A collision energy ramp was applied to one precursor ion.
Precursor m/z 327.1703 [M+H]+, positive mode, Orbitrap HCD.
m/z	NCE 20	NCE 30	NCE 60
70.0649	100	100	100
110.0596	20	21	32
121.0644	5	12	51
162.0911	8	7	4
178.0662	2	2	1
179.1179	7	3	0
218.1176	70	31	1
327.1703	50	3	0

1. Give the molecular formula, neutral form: C19H22N2O3
2. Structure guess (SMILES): COc1ccc(CC(=O)N2CCC(Oc3ccc(C)cn3)C2)cc1
